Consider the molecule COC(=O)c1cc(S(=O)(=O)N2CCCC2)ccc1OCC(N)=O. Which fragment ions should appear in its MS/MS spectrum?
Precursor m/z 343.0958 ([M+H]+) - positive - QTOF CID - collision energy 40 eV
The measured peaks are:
BIG PEAKS (30-100%):
121.0293 [C7H5O2+],70.0653 [C4H8N+],254.0489 [C11H12NO4S+],184.9911 [C7H5O4S+]
MID-SIZE PEAKS (5-30%):
254.0451,283.0748 [C12H15N2O4S+],137.0243,256.0450,93.0341,137.0151
SMALL PEAKS (0-5%):
131.0859,122.0283 [C3H8NO2S+],137.0197,146.0700,68.0498 [C4H6N+],286.0748 [C12H16NO5S+]
